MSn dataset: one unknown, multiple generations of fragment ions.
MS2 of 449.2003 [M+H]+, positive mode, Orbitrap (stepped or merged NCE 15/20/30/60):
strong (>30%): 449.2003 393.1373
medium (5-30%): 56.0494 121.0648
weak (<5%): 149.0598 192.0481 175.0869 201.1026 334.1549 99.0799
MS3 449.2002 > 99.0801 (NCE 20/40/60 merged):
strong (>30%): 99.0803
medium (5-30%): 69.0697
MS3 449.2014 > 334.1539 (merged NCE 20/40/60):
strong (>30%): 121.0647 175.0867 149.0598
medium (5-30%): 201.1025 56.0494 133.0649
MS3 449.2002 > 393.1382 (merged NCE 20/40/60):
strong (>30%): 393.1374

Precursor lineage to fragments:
C25H29N4O2S+ -(C4H8)-> C21H21N4O2S+
{"formula": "C25H28N4O2S", "smiles": "COc1ccc(-n2c(C(C)(C)C)csc2=Nc2c(C)n(C)n(-c3ccccc3)c2=O)cc1"}
